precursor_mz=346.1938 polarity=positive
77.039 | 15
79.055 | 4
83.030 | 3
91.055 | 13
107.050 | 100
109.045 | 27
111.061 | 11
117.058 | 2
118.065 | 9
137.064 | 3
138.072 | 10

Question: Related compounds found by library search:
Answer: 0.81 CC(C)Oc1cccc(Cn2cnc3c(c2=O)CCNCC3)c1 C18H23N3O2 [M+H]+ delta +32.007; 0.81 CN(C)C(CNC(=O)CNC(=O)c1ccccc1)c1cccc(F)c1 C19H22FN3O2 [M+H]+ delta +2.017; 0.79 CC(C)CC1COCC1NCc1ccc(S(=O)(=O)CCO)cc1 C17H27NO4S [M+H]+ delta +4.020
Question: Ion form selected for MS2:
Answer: [M+H]+
Question: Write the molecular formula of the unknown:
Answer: C19H24FN3O2
Question: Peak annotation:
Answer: 138.072 C8H9FN+; 137.064 C8H8FN+; 118.065 C8H8N+; 111.061 C7H8F+; 109.045 C7H6F+; 91.055 C7H7+; 79.055 C6H7+; 77.039 C6H5+
Question: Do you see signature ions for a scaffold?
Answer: 109.045 = fluorobenzyl; 91.055 = benzyl/tropylium; 77.039 = phenyl
Question: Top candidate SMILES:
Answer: CN(C)Cc1ccc(CNC(=O)N(C)Cc2ccc(O)cc2)cc1F
Question: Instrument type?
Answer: Bruker timsTOF Pro 2
Question: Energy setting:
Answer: 60 eV
Question: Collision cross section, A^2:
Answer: 172.1
